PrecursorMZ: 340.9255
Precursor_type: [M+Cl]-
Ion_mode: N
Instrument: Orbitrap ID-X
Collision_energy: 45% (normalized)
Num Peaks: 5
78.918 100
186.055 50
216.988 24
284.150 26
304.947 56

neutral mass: 305.9559
formula: C13H8BrClN2
precursor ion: C13H8BrCl2N2-
rdbe: 10
smiles: Clc1ccc2nc(-c3cccc(Br)c3)[nH]c2c1
